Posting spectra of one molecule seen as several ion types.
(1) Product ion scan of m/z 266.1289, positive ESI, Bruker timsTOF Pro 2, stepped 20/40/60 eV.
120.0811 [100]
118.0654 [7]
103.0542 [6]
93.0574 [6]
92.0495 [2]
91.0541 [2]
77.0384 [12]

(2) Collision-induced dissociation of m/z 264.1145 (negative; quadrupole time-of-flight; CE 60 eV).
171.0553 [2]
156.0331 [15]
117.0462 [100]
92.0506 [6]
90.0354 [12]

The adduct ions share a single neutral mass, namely 265.1216 from 266.1289 as [M+H]+, 265.1218 from 264.1145 as [M-H]-.
Formula: C16H15N3O
Fragments: from the [M-H]- precursor, 156.0331 C9H4N2O-; 117.0462 C7H5N2-; 92.0506 C6H6N-; 90.0354 C6H4N-
Smiles: CC(Nc1ccccc1)C(=O)Nc1cccc(C#N)c1
